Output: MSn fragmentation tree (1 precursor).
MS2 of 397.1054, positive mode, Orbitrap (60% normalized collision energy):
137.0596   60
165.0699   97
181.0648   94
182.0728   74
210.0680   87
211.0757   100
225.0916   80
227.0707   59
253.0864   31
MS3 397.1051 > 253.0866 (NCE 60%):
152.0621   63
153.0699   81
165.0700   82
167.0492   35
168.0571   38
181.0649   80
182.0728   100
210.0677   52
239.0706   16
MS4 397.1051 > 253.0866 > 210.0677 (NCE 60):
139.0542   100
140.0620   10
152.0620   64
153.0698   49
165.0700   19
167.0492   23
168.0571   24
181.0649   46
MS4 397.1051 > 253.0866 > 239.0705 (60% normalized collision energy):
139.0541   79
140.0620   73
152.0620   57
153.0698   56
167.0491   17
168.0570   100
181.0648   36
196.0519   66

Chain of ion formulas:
C18H22O8P+ -(C2H9O5P)-> C16H13O3+ -(C2H3O)-> C14H10O2+
C18H22O8P+ -(C2H9O5P)-> C16H13O3+ -(CH2)-> C15H11O3+
adduct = [M+H]+
formula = C18H21O8P
class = Phenylpropanoids and polyketides > Stilbenes
name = Fosbretabulin
smiles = COc1ccc(C=Cc2cc(OC)c(OC)c(OC)c2)cc1OP(=O)(O)O
